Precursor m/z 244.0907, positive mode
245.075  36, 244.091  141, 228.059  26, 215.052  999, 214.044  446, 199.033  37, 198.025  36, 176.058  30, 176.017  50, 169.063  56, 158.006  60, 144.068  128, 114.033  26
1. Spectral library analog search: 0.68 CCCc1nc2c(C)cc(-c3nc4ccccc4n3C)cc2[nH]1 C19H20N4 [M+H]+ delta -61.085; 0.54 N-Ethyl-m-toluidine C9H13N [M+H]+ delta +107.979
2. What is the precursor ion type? [M+H]+
3. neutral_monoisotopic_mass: 243.0830
4. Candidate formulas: C8H16F2NO3P (-0.7 ppm), C9H16ClF2NO2 (-1.4 ppm), C7H12F3N3O3 (+1.4 ppm), C13H13N3S (+1.7 ppm), C11H15FNO2P (+4.0 ppm); 7 CHNOPSFCl formulas within 5 ppm
5. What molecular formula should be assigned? C13H13N3S
6. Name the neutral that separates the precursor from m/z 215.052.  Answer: C2H5
7. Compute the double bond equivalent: 9
8. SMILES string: CCCc1nc2c(N)nc3ccccc3c2s1
9. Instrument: Orbitrap ID-X
10. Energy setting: NCE 60%
